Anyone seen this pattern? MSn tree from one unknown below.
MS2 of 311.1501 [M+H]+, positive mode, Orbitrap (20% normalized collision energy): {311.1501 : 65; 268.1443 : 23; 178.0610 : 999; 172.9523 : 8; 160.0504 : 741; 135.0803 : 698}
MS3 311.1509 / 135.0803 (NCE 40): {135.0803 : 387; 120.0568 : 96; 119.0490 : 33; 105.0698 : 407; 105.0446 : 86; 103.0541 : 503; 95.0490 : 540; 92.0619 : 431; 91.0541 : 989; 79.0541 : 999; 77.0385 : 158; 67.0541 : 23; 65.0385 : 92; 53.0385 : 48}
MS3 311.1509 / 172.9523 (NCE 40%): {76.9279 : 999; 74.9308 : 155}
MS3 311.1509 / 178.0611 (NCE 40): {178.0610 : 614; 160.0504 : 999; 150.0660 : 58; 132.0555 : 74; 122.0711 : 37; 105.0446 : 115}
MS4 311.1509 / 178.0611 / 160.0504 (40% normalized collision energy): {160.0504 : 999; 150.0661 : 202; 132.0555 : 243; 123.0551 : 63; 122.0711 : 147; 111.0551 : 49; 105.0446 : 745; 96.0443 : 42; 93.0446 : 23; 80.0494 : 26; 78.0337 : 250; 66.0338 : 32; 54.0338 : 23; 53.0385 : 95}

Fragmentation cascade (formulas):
C17H19N4O2+, minus C8H8N4O gives C9H11O+
Q: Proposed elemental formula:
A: C17H18N4O2
Q: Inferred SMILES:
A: COc1cc(C)cc(CNC(=O)c2cnn3ccc(C)nc23)c1
